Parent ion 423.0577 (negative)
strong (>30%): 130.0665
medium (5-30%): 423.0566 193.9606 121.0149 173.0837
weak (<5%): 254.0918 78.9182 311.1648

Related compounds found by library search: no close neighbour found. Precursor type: [M-H]-. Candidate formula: C19H17BrN6O. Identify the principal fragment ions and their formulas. 254.0918 C12H10N6O-, 173.0837 C9H9N4-, 78.9182 Br-. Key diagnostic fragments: 78.9182 = bromide. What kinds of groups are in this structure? benzene ring, aryl bromide. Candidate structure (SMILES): Cc1ccc(Cc2nnn(Cc3nc(Cc4cccc(Br)c4)no3)n2)cc1. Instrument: Bruker timsTOF Pro 2. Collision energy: 20 eV. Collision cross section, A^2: 194.8.
